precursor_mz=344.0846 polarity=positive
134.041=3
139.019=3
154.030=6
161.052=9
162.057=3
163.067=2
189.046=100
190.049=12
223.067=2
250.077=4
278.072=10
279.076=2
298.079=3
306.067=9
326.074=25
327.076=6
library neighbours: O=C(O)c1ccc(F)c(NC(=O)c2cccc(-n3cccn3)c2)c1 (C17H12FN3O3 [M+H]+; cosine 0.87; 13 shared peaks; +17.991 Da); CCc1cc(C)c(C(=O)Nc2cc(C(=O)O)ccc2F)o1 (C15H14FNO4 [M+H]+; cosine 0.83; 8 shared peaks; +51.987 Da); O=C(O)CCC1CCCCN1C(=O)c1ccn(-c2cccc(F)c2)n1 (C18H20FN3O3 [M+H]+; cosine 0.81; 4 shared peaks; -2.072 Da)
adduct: [M+H]+
candidate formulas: C17H11F2N3O3 (+1.4 ppm), C12H20ClF2N3S2 (+5.2 ppm), C12H17F3NO5P (-6.8 ppm); 94 CHNOPSFCl formulas within 10 ppm
formula: C17H11F2N3O3
neutral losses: H2O (water) to 326.074
smiles: O=C(O)c1ccc(F)c(NC(=O)c2ccc(-n3cccn3)c(F)c2)c1
name: 4-fluoro-3-[3-fluoro-4-(1H-pyrazol-1-yl)benzamido]benzoic acid
instrument: Bruker timsTOF Pro 2
collision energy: 40 eV
ccs: 168.3
